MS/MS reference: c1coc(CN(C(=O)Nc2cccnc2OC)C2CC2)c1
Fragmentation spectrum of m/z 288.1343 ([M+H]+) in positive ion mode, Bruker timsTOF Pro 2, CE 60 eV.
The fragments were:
peak	M/Z	Relative	Ion
1	151.050	13	C7H7N2O2+
2	136.027	100	C6H4N2O2+
3	119.024	16	C6H3N2O+
4	108.032	12	C5H4N2O+
5	92.037	39	C5H4N2+
6	91.029	28	C5H3N2+
7	81.035	15	C5H5O+
8	80.037	11	C4H4N2+
CCS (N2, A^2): 169.1
